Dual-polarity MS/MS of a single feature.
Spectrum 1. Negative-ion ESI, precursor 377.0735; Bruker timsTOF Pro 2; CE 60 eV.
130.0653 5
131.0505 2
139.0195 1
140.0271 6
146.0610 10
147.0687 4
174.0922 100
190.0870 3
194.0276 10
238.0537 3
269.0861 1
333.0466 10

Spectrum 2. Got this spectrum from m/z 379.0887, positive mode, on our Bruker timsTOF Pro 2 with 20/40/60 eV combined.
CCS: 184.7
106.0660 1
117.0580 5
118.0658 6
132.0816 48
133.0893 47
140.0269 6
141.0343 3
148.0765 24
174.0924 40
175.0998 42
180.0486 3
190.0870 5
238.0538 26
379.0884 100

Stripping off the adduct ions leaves 378.0808 from 377.0735 as [M-H]-; 378.0814 from 379.0887 as [M+H]+.
1. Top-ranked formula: C18H19ClN2O3S
2. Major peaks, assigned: from the [M-H]- precursor, 333.0466 C16H14ClN2O2S-; 194.0276 C9H8NO2S-; 174.0922 C11H12NO-; 146.0610 C9H8NO-; 140.0271 C7H7ClN-
3. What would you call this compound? 1-acetyl-N-(3-chloro-2-methylphenyl)-1,2,3,4-tetrahydroquinoline-6-sulfonamide
4. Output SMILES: CC(=O)N1CCCc2cc(S(=O)(=O)Nc3cccc(Cl)c3C)ccc21
